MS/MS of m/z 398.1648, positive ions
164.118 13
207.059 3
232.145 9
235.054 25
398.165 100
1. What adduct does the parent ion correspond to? [M+H]+
2. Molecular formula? C20H23N5O2S
3. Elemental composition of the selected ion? C20H24N5O2S+
4. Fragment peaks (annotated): 235.054 C11H11N2O2S+, 232.145 C13H18N3O+, 164.118 C9H14N3+
5. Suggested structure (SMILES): O=C(CCCN1C(=O)CSc2ncccc21)N1CCN(c2ccccn2)CC1
6. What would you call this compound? 1-{4-OXO-4-[4-(PYRIDIN-2-YL)PIPERAZIN-1-YL]BUTYL}-1H,2H,3H-PYRIDO[2,3-B][1,4]THIAZIN-2-ONE
7. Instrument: Orbitrap ID-X
8. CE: NCE 20
